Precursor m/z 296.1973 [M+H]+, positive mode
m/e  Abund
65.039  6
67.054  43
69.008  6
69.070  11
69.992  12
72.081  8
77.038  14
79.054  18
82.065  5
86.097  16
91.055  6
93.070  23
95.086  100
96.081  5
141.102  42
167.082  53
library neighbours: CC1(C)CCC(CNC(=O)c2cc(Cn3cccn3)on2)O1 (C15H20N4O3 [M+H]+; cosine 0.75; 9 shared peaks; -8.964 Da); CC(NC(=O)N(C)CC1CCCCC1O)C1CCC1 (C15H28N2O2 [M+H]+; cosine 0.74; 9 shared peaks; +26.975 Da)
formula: C15H25N3O3
smiles: CC(C)(C)c1cc(NC(=O)NC2CCCCC2CO)no1
instrument: Bruker timsTOF Pro 2
collision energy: 60 eV
ccs: 176.0
